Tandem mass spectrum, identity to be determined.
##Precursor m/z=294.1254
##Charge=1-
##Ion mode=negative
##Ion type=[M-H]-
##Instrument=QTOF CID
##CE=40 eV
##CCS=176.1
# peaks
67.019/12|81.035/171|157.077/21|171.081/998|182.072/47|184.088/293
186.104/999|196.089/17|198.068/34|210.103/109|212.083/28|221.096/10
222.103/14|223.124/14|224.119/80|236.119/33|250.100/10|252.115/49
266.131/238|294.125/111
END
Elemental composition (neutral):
C17H17N3O2
Proposed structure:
Cc1ccccc1-c1cc(NC(=O)c2ccoc2C)n(C)n1
What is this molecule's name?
2-methyl-N-[1-methyl-3-(2-methylphenyl)-1H-pyrazol-5-yl]furan-3-carboxamide
